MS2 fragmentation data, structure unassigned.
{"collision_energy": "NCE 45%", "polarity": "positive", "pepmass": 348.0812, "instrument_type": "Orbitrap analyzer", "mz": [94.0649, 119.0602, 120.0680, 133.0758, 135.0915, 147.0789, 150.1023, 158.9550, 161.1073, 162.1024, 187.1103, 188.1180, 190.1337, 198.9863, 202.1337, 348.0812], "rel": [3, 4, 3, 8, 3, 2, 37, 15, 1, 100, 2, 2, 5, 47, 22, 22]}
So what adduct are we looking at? [M+H]+. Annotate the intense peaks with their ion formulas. 202.1337 C12H16N3+; 198.9863 C7H8BrN2+; 162.1024 C9H12N3+; 158.9550 C4H4BrN2+; 150.1023 C8H12N3+. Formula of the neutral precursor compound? C15H18BrN5. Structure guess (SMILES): Cc1cc(N2CC(Cn3cc(Br)cn3)C2)nc(C2CC2)n1.
